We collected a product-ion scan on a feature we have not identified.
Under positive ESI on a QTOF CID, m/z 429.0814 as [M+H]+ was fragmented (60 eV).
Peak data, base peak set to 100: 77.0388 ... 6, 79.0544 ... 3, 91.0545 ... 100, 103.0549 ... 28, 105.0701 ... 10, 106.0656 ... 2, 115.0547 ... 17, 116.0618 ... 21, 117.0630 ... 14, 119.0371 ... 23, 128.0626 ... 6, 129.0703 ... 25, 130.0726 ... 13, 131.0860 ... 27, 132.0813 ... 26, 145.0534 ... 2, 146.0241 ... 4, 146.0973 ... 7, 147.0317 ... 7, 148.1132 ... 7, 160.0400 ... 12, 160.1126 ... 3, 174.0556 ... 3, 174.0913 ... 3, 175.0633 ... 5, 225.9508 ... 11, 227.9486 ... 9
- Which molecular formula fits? C21H21BrN2O3
- Which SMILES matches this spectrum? CCOc1cc(C#N)cc(Br)c1OCC(=O)NCC1(c2ccccc2)CC1
- Library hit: 2-(2-bromo-4-cyano-6-ethoxyphenoxy)-N-[(1-phenylcyclopropyl)methyl]acetamide
